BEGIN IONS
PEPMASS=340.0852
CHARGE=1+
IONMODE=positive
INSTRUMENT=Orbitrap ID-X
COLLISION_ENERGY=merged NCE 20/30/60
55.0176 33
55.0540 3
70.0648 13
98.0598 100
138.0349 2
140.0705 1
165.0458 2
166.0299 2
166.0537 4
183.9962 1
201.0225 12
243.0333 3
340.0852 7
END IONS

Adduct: [M+H]+
Formula: C15H15ClFN3O3
Smiles: O=C1CCCC(Cc2nc(COc3ccc(Cl)c(F)c3)no2)N1
